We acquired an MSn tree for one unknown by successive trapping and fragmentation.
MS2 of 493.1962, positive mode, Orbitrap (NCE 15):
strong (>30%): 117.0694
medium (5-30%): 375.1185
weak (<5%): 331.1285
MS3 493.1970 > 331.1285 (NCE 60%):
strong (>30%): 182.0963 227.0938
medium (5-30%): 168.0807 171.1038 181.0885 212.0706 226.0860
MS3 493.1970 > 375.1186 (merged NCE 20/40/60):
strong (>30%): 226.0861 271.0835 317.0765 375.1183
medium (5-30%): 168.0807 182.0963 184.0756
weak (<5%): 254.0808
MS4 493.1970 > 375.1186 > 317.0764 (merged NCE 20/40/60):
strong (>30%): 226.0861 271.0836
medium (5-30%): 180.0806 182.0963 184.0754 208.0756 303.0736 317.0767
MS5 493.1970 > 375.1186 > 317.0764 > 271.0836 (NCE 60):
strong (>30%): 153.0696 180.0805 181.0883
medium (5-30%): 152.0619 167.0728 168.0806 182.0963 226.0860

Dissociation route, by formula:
C27H29N2O7+ -(C10H10O2)-> C17H19N2O5+
C27H29N2O7+ -(C9H10)-> C18H19N2O7+ -(C3H6O)-> C15H13N2O6+ -(NO2)-> C15H13NO4+
- Identify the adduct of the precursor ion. [M+H]+
- Elemental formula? C27H28N2O7
- Chemical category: Hydropyridines
- SMILES: COCCOC(=O)C1=C(C)NC(C)=C(C(=O)OCC=Cc2ccccc2)C1c1cccc([N+](=O)[O-])c1
- Annotated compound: cilnidipine
